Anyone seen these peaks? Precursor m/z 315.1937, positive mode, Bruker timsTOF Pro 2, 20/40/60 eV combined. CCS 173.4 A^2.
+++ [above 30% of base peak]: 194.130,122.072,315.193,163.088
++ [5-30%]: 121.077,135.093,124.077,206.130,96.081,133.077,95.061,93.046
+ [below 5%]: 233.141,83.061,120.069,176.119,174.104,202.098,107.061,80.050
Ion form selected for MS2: [M+H]+. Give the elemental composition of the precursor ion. C16H23N6O+. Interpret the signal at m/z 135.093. C8H11N2+. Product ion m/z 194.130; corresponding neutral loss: C6H7N3. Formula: C16H22N6O. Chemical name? (5R,6S)-1-methyl-6-(1-methyl-1H-imidazol-2-yl)-5-{[(5-methylpyrimidin-2-yl)amino]methyl}piperidin-2-one. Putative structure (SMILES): Cc1cnc(NCC2CCC(=O)N(C)C2c2nccn2C)nc1.
